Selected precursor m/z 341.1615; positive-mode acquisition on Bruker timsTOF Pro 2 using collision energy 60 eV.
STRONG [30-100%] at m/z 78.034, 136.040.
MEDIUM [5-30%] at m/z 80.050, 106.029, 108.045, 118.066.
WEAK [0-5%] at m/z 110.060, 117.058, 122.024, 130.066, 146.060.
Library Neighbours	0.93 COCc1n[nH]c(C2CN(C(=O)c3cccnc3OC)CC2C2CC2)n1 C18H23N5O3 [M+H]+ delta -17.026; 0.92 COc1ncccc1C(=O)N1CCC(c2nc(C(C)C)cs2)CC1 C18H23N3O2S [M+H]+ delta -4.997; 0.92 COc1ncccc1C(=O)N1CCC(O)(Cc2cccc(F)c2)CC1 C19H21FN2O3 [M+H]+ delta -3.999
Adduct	[M+H]+
Formula	C18H20N4O3
Fragments	136.040 C7H6NO2+; 108.045 C6H6NO+; 106.029 C6H4NO+; 80.050 C5H6N+; 78.034 C5H4N+
Smiles	COc1ncccc1C(=O)NCC1CC(=O)N(C)C1c1cccnc1
Name	2-methoxy-N-{[(2R,3S)-1-methyl-5-oxo-2-(pyridin-3-yl)pyrrolidin-3-yl]methyl}pyridine-3-carboxamide
